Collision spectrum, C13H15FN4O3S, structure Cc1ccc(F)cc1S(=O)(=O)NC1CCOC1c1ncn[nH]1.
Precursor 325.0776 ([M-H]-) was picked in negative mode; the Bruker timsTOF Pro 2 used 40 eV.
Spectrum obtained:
68.0270 33
98.0365 41
109.0465 100
153.0782 45
173.0084 79
188.0192 57
212.0193 26
325.0781 29
Collision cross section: 166.6
